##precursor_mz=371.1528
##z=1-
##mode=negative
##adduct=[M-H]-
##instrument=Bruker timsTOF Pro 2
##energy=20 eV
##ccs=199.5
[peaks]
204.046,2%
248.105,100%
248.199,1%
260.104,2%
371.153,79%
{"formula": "C19H21FN4O3", "fragments": "248.105 C12H14N3O3-", "rdbe": "11", "groups": "amide; lactam; benzene ring; pyrazole; aryl fluoride", "smiles": "O=C(Nc1cc(C2CCOCC2)[nH]n1)C1CC(=O)N(c2ccc(F)cc2)C1"}
